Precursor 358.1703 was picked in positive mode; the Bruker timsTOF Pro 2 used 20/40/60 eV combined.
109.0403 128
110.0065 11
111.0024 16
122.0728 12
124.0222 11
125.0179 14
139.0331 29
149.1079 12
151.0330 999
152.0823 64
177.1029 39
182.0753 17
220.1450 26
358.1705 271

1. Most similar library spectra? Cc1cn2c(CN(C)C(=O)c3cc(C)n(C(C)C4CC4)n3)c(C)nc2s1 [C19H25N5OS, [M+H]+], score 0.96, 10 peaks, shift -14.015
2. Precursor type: [M+H]+
3. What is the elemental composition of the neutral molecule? C18H23N5OS
4. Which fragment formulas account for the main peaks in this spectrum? 152.0823 C7H10N3O+, 151.0330 C7H7N2S+, 109.0403 C5H5N2O+
5. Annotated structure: Cc1nc2sccn2c1CN(C)C(=O)c1cc(C)n(C(C)C2CC2)n1
